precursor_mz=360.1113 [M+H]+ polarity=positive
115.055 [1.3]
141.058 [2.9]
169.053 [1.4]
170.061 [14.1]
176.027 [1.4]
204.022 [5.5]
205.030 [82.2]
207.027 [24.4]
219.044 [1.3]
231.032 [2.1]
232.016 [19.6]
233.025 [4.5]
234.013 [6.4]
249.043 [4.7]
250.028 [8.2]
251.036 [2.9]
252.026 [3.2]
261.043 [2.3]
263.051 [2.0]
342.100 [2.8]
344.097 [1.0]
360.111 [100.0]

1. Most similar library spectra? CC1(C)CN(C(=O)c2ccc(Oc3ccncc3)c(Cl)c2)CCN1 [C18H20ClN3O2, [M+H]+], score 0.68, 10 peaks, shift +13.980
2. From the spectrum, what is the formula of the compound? C18H18ClN3O3
3. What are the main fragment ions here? 249.043 C12H10ClN2O2+; 232.016 C12H7ClNO2+; 204.022 C11H7ClNO+; 170.061 C11H8NO+
4. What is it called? 3-chloro-N-{[(2R)-6-oxopiperidin-2-yl]methyl}-4-(pyridin-4-yloxy)benzamide
5. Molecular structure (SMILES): O=C1CCCC(CNC(=O)c2ccc(Oc3ccncc3)c(Cl)c2)N1
6. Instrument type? Bruker timsTOF Pro 2
7. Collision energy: stepped 20/40/60 eV
8. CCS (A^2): 185.1
